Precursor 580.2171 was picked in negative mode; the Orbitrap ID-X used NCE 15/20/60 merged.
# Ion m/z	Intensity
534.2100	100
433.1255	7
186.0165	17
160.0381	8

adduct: [M+HCOO]-
neutral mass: 535.2195
formula: C29H28F3N5O2
rdbe: 17
smiles: c1c(NC(=O)c2ccc(C)c(-c3ccc4nc(NCCN5CCOCC5)ncc4c3)c2)cccc1C(F)(F)F
name: AMG-47a
